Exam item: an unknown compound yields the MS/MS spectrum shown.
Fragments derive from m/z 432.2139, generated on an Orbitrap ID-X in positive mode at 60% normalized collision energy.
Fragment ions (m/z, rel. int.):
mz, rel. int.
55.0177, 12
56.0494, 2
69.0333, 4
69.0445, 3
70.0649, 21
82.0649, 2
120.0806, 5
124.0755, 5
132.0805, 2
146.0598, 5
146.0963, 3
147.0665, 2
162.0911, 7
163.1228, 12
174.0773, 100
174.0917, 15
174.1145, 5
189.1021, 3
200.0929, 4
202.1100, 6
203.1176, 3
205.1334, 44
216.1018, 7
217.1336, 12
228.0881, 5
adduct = [M+H]+
formula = C23H25N7O2
smiles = C1CN(C(=O)C2CN(c3cc(-n4cccn4)ncn3)C2)CCN1c1ccc(C(C)=O)cc1
